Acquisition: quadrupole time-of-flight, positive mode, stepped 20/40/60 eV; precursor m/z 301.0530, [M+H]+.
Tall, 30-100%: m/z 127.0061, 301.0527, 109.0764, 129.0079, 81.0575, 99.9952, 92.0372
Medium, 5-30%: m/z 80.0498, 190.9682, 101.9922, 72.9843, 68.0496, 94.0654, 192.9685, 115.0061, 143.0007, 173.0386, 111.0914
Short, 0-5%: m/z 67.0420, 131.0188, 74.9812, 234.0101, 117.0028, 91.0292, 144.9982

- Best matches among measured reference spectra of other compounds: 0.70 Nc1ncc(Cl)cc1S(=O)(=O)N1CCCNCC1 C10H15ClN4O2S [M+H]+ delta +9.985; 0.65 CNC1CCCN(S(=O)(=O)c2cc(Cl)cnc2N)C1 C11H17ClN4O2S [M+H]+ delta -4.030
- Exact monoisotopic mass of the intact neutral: 300.0448
- Elemental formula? C11H13ClN4O2S
- Fragmentation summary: 127.0061 C5H4ClN2+, 109.0764 C6H9N2+, 81.0575 C5H7N+
- Assigned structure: N(CCn1cccc1)S(=O)(=O)c1cc(Cl)cnc1N
